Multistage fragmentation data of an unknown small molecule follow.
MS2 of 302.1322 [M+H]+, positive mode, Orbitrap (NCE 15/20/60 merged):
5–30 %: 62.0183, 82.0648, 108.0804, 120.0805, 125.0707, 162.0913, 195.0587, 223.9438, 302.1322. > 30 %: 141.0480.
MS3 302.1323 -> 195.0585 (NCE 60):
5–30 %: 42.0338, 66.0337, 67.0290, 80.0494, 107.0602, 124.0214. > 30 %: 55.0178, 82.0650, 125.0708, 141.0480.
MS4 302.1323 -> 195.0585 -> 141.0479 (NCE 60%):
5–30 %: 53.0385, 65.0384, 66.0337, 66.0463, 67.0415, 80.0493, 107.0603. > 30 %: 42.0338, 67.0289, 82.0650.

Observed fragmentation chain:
C16H20N3OS+ -(C7H9N)-> C9H11N2OS+ -(C3H2O)-> C6H9N2S+
Question: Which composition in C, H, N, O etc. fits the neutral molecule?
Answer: C16H19N3OS
Question: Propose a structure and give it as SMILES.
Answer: Cc1cccc(NC(=O)CCSc2nc(C)cc(C)n2)c1
